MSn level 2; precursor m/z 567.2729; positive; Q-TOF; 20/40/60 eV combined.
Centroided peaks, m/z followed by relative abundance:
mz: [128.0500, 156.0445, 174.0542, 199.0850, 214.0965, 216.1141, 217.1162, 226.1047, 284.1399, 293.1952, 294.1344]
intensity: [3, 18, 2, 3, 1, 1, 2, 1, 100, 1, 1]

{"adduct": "[2M+H]+", "formula": "C16H17N3O2", "fragments": "284.1399 C16H18N3O2+, 156.0445 C10H6NO+", "rdbe": "10", "smiles": "CC1CC(=O)NCCN1C(=O)c1cncc2ccccc12"}
